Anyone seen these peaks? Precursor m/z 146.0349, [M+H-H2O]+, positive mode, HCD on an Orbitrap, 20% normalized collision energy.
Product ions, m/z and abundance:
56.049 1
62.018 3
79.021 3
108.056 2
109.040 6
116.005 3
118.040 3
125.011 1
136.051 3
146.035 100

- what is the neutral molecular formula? C7H5N3O2
